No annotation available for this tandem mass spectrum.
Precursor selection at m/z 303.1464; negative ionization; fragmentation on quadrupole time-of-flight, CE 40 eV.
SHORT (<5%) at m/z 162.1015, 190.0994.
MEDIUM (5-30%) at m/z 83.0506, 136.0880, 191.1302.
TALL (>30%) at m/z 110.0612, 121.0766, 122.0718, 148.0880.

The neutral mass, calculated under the [M-H]- assumption, is 303.1464 + 1.0073 = 304.1537 Da.
Of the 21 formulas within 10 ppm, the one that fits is C15H20N4O3 (+0.4 ppm, RDBE 8).
Fragment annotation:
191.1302 C10H15N4-, loss of C5H4O3
190.0994 C10H12N3O-, loss of C5H7NO2
148.0880 C8H10N3-, loss of C7H9NO3
136.0880 C7H10N3-, loss of C8H9NO3
122.0718 C6H8N3-, loss of C9H11NO3
121.0766 C7H9N2-, loss of C8H10N2O3
110.0612 C6H8NO-, loss of C9H11N3O2
83.0506 C5H7O-, loss of C10H12N4O2
For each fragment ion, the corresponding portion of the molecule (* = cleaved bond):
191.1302 *N1CCN(c2cc(C)nc(C)n2)CC1
122.0718 *N(*)c1cc(C)nc(C)n1
The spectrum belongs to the C15H20N4O3 compound Cc1cc(N2CCN(C(=O)C3CC3C(=O)O)CC2)nc(C)n1.
This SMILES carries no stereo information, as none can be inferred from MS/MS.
